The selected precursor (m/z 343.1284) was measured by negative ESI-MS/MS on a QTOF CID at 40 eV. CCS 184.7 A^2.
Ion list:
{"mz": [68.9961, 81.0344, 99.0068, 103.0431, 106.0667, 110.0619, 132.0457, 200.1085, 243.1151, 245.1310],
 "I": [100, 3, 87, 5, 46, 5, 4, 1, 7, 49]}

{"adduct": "[M-H]-", "neutral_mass": "344.1348", "formula": "C16H19F3N2O3", "smiles": "CN1C(=O)CCCC1C(=O)Nc1ccc(COCC(F)(F)F)cc1"}
